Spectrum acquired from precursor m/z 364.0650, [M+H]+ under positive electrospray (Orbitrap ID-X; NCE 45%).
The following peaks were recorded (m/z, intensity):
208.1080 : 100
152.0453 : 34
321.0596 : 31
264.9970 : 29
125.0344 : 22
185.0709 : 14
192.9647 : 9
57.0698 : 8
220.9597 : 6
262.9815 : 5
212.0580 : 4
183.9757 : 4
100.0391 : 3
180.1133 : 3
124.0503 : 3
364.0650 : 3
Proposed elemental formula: C16H18BrN3O2. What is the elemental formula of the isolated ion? C16H19BrN3O2+. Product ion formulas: 321.0596 C15H18BrN2O+, 264.9970 C11H10BrN2O+, 208.1080 C10H14N3O2+, 192.9647 C9H6Br+, 185.0709 C11H9N2O+, 152.0453 C6H6N3O2+, 125.0344 C5H5N2O2+, 57.0698 C4H9+. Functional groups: lactam, urea, benzene ring, aryl bromide. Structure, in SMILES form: C(C(C)C)N1CC2=C(C1=O)C(c1ccc(Br)cc1)NC(=O)N2.
